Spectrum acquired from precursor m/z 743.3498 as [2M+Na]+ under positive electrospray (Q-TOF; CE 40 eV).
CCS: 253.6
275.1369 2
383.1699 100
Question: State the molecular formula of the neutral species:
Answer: C18H24N4O4
Question: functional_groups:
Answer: amide, piperidine, furan
Question: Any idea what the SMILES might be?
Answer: CCCNC(=O)C1CCCN(C(=O)CCc2nc(-c3ccoc3)no2)C1
Question: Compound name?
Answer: 1-{3-[3-(furan-3-yl)-1,2,4-oxadiazol-5-yl]propanoyl}-N-propylpiperidine-3-carboxamide
